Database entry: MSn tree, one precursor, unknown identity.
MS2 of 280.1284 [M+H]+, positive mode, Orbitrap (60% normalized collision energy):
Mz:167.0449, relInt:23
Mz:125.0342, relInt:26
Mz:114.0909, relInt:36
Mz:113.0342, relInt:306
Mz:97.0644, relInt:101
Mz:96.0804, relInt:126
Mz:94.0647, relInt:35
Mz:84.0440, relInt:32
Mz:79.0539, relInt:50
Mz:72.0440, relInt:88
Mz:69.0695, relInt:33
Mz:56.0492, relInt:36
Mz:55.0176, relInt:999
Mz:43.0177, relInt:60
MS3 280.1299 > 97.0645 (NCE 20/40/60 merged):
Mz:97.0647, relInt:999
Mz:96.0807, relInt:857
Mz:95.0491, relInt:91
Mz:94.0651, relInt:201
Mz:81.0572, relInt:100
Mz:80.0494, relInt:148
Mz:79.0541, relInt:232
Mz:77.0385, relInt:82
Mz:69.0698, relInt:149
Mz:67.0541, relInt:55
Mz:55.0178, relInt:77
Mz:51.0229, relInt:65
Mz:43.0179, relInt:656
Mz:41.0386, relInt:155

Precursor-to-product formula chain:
C13H18N3O4+ -(C7H9N3O3)-> C6H9O+
1. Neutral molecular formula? C13H17N3O4
2. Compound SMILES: O=C(CCn1[nH]c(=O)ccc1=O)N1CCC2CC2(O)C1
